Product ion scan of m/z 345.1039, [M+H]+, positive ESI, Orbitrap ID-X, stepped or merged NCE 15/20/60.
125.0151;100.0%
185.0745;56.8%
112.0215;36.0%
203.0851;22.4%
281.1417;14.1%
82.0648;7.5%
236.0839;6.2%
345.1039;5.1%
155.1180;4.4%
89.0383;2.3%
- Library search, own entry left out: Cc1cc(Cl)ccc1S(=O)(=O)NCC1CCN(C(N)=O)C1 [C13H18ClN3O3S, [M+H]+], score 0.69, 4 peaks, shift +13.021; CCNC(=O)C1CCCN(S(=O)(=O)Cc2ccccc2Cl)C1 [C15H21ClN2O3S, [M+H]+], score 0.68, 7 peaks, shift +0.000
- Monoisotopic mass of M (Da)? 344.0961
- Deduce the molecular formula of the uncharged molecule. C15H21ClN2O3S
- Any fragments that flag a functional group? 125.0151 = chlorobenzyl
- Into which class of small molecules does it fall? Piperidines / Piperidinecarboxylic acids and derivatives
- Key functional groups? amide; sulfonamide; benzene ring; piperidine; aryl chloride
- Structure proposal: CN(C)C(=O)C1CCN(S(=O)(=O)Cc2ccc(Cl)cc2)CC1
